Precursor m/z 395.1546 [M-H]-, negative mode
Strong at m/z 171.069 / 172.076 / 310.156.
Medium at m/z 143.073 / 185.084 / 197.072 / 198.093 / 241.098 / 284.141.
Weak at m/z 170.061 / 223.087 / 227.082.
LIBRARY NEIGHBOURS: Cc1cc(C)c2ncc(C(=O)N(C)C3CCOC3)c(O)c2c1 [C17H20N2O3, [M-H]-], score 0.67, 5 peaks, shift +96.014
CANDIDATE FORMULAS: C21H24N4O2S (-0.3 ppm), C15H27Cl2FN6O (+2.9 ppm), C13H28F4N4OS2 (-5.5 ppm); 122 CHNOPSFCl formulas within 10 ppm
FORMULA: C21H24N4O2S
SMILES: Cc1cc(C)c2ncc(C(=O)N3CCN(C(C)c4nccs4)CC3)c(O)c2c1
INSTRUMENT: Bruker timsTOF Pro 2
COLLISION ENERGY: 60 eV
CCS: 214.8
